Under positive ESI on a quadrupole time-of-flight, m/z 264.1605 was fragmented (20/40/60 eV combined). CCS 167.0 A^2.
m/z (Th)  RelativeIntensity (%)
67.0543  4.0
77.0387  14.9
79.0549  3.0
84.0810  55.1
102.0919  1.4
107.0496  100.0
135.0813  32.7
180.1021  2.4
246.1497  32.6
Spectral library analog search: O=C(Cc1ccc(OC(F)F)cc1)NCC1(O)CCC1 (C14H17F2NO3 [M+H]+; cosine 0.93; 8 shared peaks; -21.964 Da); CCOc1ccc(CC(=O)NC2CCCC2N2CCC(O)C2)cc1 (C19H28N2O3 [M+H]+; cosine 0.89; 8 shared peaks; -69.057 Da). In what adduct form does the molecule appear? [M+H]+. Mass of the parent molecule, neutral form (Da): 263.1521. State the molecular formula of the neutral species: C15H21NO3. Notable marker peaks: 107.0496 = hydroxybenzyl; 77.0387 = phenyl. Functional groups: amide, alcohol, benzene ring. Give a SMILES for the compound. CCOc1ccc(CC(=O)NCC2(O)CCC2)cc1.
